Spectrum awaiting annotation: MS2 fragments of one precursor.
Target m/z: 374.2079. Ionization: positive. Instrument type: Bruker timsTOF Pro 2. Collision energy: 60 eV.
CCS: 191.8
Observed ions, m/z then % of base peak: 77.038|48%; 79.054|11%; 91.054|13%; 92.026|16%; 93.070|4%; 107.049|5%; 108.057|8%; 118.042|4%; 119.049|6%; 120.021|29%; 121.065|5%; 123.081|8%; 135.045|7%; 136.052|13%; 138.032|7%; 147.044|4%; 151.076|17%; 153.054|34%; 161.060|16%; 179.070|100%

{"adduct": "[M+H]+", "formula": "C20H27N3O4", "smiles": "CCn1nccc1C1OCCC1CNCc1cc(OC)c2c(c1)OCCO2"}
